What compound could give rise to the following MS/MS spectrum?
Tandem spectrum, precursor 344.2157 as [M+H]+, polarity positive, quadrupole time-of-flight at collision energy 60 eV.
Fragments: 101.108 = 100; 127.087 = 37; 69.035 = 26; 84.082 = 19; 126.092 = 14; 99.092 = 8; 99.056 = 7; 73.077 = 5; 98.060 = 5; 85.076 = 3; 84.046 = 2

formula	C17H27F2N3O2
smiles	O=C(NCC1CCC(F)(F)CC1)N1CCCN(C(=O)C2CC2)CC1
